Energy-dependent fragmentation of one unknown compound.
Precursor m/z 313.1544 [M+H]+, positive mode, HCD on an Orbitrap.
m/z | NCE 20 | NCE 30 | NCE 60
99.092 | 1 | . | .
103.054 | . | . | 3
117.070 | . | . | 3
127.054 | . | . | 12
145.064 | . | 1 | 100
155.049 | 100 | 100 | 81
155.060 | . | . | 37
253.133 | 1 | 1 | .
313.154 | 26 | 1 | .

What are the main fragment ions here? 155.049 C11H7O+; 127.054 C10H7+
Elemental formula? C18H20N2O3
Candidate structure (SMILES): O=C(O)CCN1CCN(C(=O)c2cccc3ccccc23)CC1
